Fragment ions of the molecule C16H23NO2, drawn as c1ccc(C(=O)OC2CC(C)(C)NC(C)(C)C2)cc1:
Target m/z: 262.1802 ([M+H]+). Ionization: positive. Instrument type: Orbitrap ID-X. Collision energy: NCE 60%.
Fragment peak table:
mz,intensity,formula
105.0332,7,C7H5O+
95.0853,2,C7H11+
84.0805,6,C5H10N+
81.0696,18,C6H9+
79.0540,3,C6H7+
67.0540,3,C5H7+
58.0649,100,C3H8N+
